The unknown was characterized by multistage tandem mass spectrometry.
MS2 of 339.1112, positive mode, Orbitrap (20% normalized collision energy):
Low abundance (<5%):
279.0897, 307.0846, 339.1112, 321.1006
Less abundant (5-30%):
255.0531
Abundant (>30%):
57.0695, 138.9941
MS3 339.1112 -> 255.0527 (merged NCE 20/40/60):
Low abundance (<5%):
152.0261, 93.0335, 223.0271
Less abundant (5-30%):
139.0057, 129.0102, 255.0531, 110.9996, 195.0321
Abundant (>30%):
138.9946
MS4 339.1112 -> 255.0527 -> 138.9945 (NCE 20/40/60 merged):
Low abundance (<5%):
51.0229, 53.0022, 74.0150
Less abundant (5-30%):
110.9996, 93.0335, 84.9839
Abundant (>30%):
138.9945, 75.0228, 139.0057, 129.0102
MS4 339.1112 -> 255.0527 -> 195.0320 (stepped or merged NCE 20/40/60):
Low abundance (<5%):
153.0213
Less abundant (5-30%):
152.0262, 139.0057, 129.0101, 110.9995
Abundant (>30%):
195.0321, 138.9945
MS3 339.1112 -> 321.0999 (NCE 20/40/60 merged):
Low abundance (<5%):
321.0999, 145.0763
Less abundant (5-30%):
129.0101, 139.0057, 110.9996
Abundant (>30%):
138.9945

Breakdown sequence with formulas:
C16H20ClN2O4+ -(C5H8O)-> C11H12ClN2O3+ -(C4H8N2O2)-> C7H4ClO+
C16H20ClN2O4+ -(C5H8O)-> C11H12ClN2O3+ -(C2H4O2)-> C9H8ClN2O+
C16H20ClN2O4+ -(H2O)-> C16H18ClN2O3+
- Which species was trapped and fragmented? [M+H]+
- Give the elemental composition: C16H19ClN2O4
- Any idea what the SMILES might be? COC(=O)C1=NN(C(=O)c2cccc(Cl)c2)C(O)(C(C)(C)C)C1
